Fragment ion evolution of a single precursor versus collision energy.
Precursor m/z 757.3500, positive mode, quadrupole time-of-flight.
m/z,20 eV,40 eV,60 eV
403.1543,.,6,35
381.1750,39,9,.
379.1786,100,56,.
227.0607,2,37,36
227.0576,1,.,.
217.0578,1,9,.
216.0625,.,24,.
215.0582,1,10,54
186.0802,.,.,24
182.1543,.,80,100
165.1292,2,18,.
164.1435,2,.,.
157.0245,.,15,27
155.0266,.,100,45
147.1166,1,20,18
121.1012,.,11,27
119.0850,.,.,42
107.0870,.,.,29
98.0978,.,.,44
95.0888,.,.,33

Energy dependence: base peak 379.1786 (C20H28ClN2O3+) at low CE -> 182.1543 (C11H20NO+) at high CE.
Q: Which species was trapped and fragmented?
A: [2M+H]+
Q: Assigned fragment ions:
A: 379.1786 C20H28ClN2O3+, 215.0582 C9H12ClN2O2+, 182.1543 C11H20NO+, 165.1292 C11H17O+, 155.0266 C8H8ClO+, 147.1166 C11H15+, 121.1012 C9H13+, 119.0850 C9H11+
Q: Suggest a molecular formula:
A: C20H27ClN2O3
Q: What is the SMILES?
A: COc1cc(CNC(=O)N2CC3(CCC3)C2C2CCOCC2)ccc1Cl
